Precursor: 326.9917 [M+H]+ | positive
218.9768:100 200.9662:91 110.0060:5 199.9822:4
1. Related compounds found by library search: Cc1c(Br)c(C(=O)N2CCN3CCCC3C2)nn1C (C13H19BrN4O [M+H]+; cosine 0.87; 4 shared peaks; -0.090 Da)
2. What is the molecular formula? C11H11BrN4OS
3. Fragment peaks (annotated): 200.9662 C6H6BrN2O+, 199.9822 C6H7BrN3+, 110.0060 C5H4NS+
4. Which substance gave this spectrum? 4-bromo-1,5-dimethyl-N'-(3-thienylmethylene)-1H-pyrazole-3-carbohydrazide
5. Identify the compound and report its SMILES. Cc1c(Br)c(C(=O)NN=Cc2ccsc2)nn1C
6. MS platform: Orbitrap ID-X
7. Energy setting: NCE 30%
